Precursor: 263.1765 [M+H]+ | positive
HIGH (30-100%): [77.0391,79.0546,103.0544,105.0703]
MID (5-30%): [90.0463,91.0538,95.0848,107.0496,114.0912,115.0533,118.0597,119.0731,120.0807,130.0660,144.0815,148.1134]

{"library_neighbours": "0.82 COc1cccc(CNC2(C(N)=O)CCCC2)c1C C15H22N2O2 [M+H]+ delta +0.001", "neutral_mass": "262.1681", "formula": "C15H22N2O2", "precursor_ion": "C15H23N2O2+", "diagnostic_ions": "77.0391 = phenyl", "rdbe": "6", "smiles": "CCCNC(=O)CCC(=O)Nc1c(C)cccc1C", "instrument": "Bruker timsTOF Pro 2", "collision_energy": "60 eV"}
